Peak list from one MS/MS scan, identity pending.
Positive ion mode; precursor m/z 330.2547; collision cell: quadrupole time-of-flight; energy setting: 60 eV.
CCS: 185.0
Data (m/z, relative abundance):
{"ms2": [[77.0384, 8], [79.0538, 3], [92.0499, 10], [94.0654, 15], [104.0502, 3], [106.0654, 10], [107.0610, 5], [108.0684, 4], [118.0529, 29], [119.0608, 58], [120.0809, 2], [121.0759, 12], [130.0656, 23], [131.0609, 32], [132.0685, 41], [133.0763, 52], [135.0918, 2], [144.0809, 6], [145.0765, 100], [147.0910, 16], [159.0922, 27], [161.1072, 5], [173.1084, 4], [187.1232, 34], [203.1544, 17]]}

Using [M+H]+, the arithmetic 330.2547 - 1.0073 gives 329.2474 Da for M.
Neutral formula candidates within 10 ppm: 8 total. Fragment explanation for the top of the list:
C20H31N3O +2.2 ppm, 97%
C10H29F2N9O +3.4 ppm, 7%
C13H28FN9 +6.8 ppm, 30%
The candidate C20H31N3O wins on explained fragment intensity; error +2.2 ppm, RDBE 7.
Proposed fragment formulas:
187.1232 C12H15N2+, loss of C8H17NO
145.0765 C9H9N2+, loss of C11H23NO
133.0763 C8H9N2+, loss of C12H23NO
132.0685 C8H8N2+, loss of C12H24NO
131.0609 C8H7N2+, loss of C12H25NO
119.0608 C7H7N2+, loss of C13H25NO
118.0529 C7H6N2+, loss of C13H26NO
Possible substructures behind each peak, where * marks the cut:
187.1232 *Nc1ccccc1N1CCCCCC1
The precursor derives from 2-{[2-(azepan-1-yl)phenyl]amino}-N-cyclohexylacetamide (C20H31N3O), SMILES O=C(CNc1ccccc1N1CCCCCC1)NC1CCCCC1.
